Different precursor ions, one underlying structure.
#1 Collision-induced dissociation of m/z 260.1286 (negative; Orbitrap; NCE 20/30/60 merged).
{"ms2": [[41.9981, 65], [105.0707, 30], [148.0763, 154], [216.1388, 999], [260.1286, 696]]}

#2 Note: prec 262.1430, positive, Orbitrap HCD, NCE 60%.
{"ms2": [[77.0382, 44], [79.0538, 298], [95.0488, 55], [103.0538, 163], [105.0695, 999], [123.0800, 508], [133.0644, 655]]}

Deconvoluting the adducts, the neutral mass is 261.1359 from 260.1286 as [M-H]-; 261.1357 from 262.1430 as [M+H]+.
Proposed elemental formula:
C15H19NO3
Note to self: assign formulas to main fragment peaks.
from the [M-H]- precursor, 216.1388 C14H18NO-; 148.0763 C9H10NO-; 41.9981 CNO-
Inferred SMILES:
Cc1cc(C)cc(C(=O)N2CCCC(C(=O)O)C2)c1
